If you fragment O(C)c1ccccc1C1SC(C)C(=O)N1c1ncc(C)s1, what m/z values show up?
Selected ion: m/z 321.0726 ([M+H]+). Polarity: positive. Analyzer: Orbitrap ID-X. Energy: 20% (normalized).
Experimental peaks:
Product m/z | abundance | Ion
--- | --- | ---
233.0741 | 100 | C12H13N2OS+
213.0148 | 100 | C8H9N2OS2+
321.0722 | 54 | C15H17N2O2S2+
141.0114 | 14 | C5H5N2OS+
185.0199 | 9 | C7H9N2S2+
141.0478 | 7 | C6H9N2S+
